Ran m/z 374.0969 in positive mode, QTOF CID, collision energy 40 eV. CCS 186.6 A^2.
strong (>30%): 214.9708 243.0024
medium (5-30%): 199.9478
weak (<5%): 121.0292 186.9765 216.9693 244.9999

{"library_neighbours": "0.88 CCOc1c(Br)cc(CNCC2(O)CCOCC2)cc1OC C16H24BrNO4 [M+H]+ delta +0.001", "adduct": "[M+H]+", "formula": "C16H24BrNO4", "fragments": "243.0024 C10H12BrO2+, 214.9708 C8H8BrO2+, 199.9478 C7H5BrO2+", "smiles": "CCOc1cc(CNCC2(O)CCOCC2)cc(Br)c1OC"}
